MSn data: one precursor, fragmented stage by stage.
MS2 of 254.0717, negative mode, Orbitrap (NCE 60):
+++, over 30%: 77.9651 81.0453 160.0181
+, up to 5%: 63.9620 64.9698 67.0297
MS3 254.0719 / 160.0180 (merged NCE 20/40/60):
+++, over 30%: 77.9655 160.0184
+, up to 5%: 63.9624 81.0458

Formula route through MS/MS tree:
C9H12N5O2S-, minus C5H6N2 gives C4H6N3O2S-
adduct	[M-H]-
formula	C9H13N5O2S
smiles	Cc1[nH]ncc1CNS(=O)(=O)c1cn(C)cn1
